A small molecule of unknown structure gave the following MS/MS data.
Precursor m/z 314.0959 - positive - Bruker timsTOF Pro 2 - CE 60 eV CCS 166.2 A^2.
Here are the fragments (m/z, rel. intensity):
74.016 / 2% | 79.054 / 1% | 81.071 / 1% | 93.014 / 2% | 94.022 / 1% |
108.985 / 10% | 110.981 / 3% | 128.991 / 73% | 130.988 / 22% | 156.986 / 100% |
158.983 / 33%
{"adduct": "[M+H]+", "formula": "C15H17ClFNO3", "smiles": "COC(=O)CC1CCCCN1C(=O)c1cc(Cl)ccc1F"}
